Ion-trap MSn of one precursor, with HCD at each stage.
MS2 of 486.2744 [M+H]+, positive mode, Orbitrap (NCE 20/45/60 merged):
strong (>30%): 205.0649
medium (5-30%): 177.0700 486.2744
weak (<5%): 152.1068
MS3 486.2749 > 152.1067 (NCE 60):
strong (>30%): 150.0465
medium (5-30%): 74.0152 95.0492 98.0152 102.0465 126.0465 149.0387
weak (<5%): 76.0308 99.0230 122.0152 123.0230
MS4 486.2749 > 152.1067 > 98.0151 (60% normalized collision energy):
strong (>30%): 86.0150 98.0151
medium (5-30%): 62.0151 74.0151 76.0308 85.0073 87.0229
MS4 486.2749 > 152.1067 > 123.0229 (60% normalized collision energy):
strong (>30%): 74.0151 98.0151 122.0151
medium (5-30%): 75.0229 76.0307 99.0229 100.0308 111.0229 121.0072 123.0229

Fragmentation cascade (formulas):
C30H36N3O3+ -(C21H22N2O2)-> C9H14NO+
From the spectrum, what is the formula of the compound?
C30H35N3O3
In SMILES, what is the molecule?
C1COCCN1C(=O)C1CCCN(C2CCN(C(=O)c3c4ccccc4cc4ccccc34)CC2)C1
